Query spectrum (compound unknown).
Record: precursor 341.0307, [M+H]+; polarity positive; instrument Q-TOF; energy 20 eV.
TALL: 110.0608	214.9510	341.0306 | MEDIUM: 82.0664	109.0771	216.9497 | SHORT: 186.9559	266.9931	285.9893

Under [M+H]+, neutral M equals 341.0307 - 1.0073 = 340.0234 Da.
The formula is C14H14BrFN2O2 (+3.4 ppm, RDBE 8).
Product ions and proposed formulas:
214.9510 C8H5BrFO+, loss of C6H10N2O
82.0664 C5H8N+, loss of C9H7BrFNO2
Pieces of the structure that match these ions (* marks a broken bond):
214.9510 *C(=O)c1cc(F)cc(Br)c1C
Best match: O=C(NCc1coc(CC)n1)c1cc(F)cc(Br)c1C [C14H14BrFN2O2]
